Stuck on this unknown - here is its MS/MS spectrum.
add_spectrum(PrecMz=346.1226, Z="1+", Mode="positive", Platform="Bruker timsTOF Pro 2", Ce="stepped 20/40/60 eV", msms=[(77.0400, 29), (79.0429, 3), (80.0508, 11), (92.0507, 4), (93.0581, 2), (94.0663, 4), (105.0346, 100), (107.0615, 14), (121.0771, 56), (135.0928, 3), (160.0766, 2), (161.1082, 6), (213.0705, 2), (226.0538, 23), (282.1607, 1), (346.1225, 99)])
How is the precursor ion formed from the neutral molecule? [M+H]+. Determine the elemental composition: C17H19N3O3S. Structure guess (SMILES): CN(Cc1ccncc1)S(=O)(=O)C1CN(C(=O)c2ccccc2)C1.
